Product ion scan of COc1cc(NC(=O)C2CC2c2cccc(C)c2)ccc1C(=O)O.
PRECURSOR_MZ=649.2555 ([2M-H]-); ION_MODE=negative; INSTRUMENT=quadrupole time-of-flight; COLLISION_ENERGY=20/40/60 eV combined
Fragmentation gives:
122.061[2] = C7H8NO-
157.066[2] = C11H9O-
280.135[30] = C18H18NO2-
324.125[100] = C19H18NO4-
